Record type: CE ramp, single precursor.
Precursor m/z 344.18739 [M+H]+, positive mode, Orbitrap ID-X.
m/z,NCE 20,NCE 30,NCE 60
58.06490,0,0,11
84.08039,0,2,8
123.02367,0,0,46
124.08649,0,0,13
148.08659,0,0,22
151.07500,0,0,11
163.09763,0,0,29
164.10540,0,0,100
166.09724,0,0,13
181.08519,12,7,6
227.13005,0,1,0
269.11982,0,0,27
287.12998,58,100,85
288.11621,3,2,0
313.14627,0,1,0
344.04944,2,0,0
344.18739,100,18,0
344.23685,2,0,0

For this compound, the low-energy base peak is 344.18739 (C18H23FN5O+) and the high-energy base peak is 164.10540 (C8H12N4+).
Which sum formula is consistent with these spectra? C18H22FN5O
Inferred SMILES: Cc1nc(N2CCN(C)CC2)nc(C)c1NC(=O)c1cccc(F)c1
